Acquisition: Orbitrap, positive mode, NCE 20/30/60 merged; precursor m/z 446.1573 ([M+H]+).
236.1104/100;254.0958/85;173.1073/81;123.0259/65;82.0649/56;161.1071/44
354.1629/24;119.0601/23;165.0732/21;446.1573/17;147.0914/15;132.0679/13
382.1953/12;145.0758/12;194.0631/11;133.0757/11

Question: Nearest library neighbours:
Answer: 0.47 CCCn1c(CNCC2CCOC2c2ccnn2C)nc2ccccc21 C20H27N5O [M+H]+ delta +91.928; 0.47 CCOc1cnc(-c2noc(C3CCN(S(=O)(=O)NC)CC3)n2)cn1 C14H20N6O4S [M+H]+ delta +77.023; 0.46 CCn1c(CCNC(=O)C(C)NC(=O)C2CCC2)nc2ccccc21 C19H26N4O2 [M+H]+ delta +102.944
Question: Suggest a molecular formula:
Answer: C22H27N3O3S2
Question: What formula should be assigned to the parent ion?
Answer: C22H28N3O3S2+
Question: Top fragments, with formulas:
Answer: 354.1629 C20H24N3OS+, 254.0958 C11H16N3O2S+, 236.1104 C13H18NOS+, 173.1073 C11H13N2+, 165.0732 C10H13S+, 161.1071 C10H13N2+, 147.0914 C9H11N2+, 123.0259 C7H7S+
Question: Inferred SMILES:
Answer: CC(C)Sc1ccc(CC(=O)NCCN2c3ccccc3N(C3CC3)S2(=O)=O)cc1
